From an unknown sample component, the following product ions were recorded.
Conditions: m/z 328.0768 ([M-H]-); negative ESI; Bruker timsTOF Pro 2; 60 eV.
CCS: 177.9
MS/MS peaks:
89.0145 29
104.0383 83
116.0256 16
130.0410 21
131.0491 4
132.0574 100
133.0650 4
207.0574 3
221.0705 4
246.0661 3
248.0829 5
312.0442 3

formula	C16H15N3O3S
smiles	Cc1cc(C#N)cc(NS(=O)(=O)c2ccc3c(c2)CC(C)O3)n1
